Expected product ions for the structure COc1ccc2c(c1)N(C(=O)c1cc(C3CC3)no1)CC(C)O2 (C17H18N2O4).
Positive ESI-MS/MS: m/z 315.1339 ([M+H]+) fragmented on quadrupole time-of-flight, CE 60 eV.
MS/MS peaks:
Strong [>30%]: m/z 135.032 [C7H5NO2+] 150.056 [C8H8NO2+]
Medium [5-30%]: m/z 95.050 [C6H7O+] 107.037 [C6H5NO+] 110.061 [C6H8NO+] 123.045 [C7H7O2+] 138.056 [C7H8NO2+] 148.040 [C8H6NO2+] 163.063 [C9H9NO2+] 164.071 [C9H10NO2+]
Weak [<5%]: m/z 80.051 [C5H6N+] 91.055 [C7H7+] 95.038 [C5H5NO+] 108.022 [C6H4O2+] 134.061 [C8H8NO+] 135.068 [C8H9NO+] 146.061 [C9H8NO+] 149.047 [C8H7NO2+] 162.056 [C9H8NO2+] 178.087 [C10H12NO2+]
